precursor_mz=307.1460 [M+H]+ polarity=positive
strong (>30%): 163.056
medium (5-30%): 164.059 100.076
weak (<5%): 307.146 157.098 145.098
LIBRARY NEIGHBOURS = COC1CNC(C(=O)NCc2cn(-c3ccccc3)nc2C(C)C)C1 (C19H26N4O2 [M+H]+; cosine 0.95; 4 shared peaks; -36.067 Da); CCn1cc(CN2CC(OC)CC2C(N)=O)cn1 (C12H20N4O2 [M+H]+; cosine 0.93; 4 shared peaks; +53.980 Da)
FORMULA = C16H19FN2O3
FRAGMENTS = 163.056 C10H8FO+, 100.076 C5H10NO+
SMILES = COC1CNC(C(=O)NCc2oc3ccc(F)cc3c2C)C1
NAME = (2S,4S)-N-[(5-fluoro-3-methyl-1-benzofuran-2-yl)methyl]-4-methoxypyrrolidine-2-carboxamide
INSTRUMENT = Bruker timsTOF Pro 2
COLLISION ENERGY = 20 eV
CCS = 175.6
